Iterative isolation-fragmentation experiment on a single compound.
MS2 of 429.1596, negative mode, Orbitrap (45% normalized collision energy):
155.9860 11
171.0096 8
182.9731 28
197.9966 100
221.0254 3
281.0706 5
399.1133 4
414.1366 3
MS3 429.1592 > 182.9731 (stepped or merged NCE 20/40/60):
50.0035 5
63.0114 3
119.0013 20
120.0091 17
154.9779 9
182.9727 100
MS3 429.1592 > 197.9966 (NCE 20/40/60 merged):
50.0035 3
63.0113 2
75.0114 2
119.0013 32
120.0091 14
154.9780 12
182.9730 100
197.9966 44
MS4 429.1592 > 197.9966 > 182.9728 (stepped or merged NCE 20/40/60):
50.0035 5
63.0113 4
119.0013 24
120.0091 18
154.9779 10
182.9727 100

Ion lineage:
C23H26ClN2O4- -(C15H21NO)-> C8H5ClNO3- -(CH3)-> C7H2ClNO3-
adduct: [M-H]-
formula: C23H27ClN2O4
smiles: O=C(c1cc(C)cc(C)c1)N1CCCC(C(=O)Nc2cc(Cl)c(OC)cc2OC)C1
